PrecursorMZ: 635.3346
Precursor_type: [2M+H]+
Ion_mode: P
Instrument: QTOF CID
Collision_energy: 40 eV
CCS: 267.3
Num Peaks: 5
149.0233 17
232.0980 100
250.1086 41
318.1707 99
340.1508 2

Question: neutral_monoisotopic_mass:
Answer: 317.1627
Question: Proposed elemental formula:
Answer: C18H23NO4
Question: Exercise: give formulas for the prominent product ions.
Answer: 318.1707 C18H24NO4+; 250.1086 C13H16NO4+; 232.0980 C13H14NO3+; 149.0233 C8H5O3+
Question: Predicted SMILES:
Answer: O=C(O)c1cccc(C(=O)N2CCC(OC3CCCC3)CC2)c1
